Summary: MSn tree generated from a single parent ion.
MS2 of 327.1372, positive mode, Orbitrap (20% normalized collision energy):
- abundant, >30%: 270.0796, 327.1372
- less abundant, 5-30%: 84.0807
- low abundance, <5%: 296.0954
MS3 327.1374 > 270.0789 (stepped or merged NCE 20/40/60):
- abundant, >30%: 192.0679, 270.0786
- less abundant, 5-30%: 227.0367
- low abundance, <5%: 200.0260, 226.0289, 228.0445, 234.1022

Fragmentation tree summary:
C18H20ClN4+ -(C3H7N)-> C15H13ClN3+
- Adduct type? [M+H]+
- Neutral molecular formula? C18H19ClN4
- Identify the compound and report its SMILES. CN1CCN(C2=Nc3cc(Cl)ccc3Nc3ccccc32)CC1
- Name: clozapine
